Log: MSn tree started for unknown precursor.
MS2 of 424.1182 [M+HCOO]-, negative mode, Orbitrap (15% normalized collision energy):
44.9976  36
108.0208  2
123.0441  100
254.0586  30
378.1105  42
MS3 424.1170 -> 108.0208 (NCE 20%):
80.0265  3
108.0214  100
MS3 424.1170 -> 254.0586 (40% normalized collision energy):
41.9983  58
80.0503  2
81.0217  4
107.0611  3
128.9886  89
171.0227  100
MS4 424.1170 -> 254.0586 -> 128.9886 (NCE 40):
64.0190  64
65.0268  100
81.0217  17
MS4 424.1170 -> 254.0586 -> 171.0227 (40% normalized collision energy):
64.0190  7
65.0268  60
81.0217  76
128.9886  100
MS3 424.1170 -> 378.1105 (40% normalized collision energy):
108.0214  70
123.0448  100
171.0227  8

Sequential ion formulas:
C18H22N3O7S- -(CH2O2)-> C17H20N3O5S-
FORMULA	C17H21N3O5S
SMILES	COc1ccccc1OCCNS(=O)(=O)c1cc2n(c1)CCCNC2=O
